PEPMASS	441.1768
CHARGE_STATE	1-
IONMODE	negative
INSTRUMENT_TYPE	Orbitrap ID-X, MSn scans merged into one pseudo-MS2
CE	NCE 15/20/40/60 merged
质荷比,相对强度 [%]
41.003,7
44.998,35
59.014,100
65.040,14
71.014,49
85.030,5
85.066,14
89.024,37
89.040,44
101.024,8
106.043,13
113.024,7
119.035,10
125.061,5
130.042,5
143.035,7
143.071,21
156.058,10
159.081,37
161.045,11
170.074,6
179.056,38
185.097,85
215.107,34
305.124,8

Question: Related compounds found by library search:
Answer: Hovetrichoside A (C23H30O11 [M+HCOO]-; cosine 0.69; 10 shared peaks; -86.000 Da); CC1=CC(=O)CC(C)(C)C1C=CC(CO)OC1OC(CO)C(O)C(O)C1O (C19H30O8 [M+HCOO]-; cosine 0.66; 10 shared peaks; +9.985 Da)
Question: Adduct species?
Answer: [M+HCOO]-
Question: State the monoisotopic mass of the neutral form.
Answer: 396.1784
Question: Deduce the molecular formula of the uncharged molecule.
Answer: C20H28O8
Question: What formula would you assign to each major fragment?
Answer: 185.097 C13H13O-; 179.056 C6H11O6-; 89.040 C7H5-; 71.014 C3H3O2-; 59.014 C2H3O2-
Question: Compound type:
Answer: Fatty Acyls
Question: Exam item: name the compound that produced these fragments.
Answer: Lobetyolin
Question: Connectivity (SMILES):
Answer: O1C(CO)C(O)C(O)C(O)C1OC(C=CCCCO)C(O)C#CC#CC=CC
Question: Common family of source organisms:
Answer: Campanulaceae
